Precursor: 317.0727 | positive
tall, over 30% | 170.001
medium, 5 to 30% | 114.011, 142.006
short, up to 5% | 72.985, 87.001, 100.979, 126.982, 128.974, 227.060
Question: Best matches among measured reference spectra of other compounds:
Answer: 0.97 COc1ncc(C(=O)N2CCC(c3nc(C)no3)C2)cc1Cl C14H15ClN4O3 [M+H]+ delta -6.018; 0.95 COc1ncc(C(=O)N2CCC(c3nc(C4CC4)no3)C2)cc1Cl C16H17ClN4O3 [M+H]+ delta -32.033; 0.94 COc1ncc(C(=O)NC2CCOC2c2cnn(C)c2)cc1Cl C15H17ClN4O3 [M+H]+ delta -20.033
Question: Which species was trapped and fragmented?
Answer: [M+H]+
Question: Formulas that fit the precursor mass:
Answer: C11H11ClF2N6O (+1.0 ppm), C9H18FN2O5PS (-1.2 ppm), C13H17ClN2O3S (+1.8 ppm), C12H6F2N8O (+6.8 ppm); 77 CHNOPSFCl formulas within 10 ppm
Question: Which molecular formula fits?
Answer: C13H17ClN2O3S
Question: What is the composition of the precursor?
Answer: C13H18ClN2O3S+
Question: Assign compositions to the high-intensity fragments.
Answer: 170.001 C7H5ClNO2+, 142.006 C6H5ClNO+, 126.982 C5H2ClNO+, 114.011 C5H5ClN+
Question: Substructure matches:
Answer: amide, methoxy, pyridine, aryl chloride
Question: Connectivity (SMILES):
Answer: COc1ncc(C(=O)N2CC(C)S(=O)C(C)C2)cc1Cl
Question: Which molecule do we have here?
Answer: 4-(5-chloro-6-methoxypyridine-3-carbonyl)-2,6-dimethyl-1lambda4-thiomorpholin-1-one
Question: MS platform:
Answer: Bruker timsTOF Pro 2
Question: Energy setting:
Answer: 40 eV
